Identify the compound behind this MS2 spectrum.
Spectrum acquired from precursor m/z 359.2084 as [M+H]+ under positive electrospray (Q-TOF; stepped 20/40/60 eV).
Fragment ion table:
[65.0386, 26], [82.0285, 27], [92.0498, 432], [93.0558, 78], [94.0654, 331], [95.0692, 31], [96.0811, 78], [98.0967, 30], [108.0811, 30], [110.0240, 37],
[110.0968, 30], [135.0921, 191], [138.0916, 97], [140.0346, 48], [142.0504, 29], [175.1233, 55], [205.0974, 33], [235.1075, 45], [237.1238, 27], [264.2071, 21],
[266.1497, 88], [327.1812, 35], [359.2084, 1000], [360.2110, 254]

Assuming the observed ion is [M+H]+, M is 359.2084 - 1.0073 = 358.2011 Da.
Within 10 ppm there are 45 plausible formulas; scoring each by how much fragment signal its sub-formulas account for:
C19H26N4O3 +1.8 ppm, 82%
C14H27ClN8O +4.2 ppm, 82%
C13H27N8O2P +4.6 ppm, 79%
C12H23FN10O2 +6.1 ppm, 79%
Candidate C19H26N4O3 preferred (+1.8 ppm, RDBE 9); candidates such as C14H27ClN8O achieve the same coverage only with more heteroatom kinds.
Key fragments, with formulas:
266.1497 C13H20N3O3+, loss of C6H7N
138.0916 C8H12NO+, loss of C11H15N3O2
135.0921 C8H11N2+, loss of C11H16N2O3
94.0654 C6H8N+, loss of C13H19N3O3
92.0498 C6H6N+, loss of C13H21N3O3
Annotation: COCc1nocc1C(=O)N1CCCC(CN(C)Cc2cccnc2)C1, C19H26N4O3
Heads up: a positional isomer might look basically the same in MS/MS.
